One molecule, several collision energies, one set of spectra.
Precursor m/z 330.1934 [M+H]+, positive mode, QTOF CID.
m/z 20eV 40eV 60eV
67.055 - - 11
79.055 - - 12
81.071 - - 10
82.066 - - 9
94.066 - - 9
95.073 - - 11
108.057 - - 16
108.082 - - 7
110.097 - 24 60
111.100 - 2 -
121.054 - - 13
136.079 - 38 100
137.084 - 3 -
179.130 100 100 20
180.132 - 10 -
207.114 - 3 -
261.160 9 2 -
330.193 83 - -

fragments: 179.130 C9H15N4+; 121.054 C7H7NO+; 110.097 C7H12N+; 108.057 C5H6N3+; 95.073 C6H9N+; 81.071 C6H9+; 79.055 C6H7+; 67.055 C5H7+
formula: C17H23N5O2
smiles: O=C(CN1CCCC(Cn2cncn2)C1)Nc1ccc(OC)cc1
